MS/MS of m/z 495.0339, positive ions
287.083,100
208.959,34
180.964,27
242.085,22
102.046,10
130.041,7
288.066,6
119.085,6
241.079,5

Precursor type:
[M+H]+
What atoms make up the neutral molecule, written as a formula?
C24H16BrFN2O4
Assign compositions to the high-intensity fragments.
287.083 C15H12FN2O3+; 242.085 C14H11FN2O+; 208.959 C9H6BrO+; 180.964 C8H6Br+; 102.046 C8H6+
Functional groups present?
carboxylic acid, amide, benzene ring, aryl fluoride, aryl bromide
Structure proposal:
O=C(O)Cc1ccc2oc(-c3ccc(NC(=O)C=Cc4ccc(Br)cc4)c(F)c3)nc2c1
Which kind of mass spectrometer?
Orbitrap ID-X
CE:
NCE 60%
